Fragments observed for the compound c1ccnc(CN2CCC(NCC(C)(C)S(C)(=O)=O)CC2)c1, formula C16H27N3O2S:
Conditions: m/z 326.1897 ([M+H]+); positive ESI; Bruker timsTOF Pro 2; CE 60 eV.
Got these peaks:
92.0502|100 C6H6N+
121.0770|28 C7H9N2+
68.0500|20 C4H6N+
117.0582|11 C8H7N+
83.0732|10 C5H9N+
144.0811|10 C10H10N+
Collision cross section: 170.7
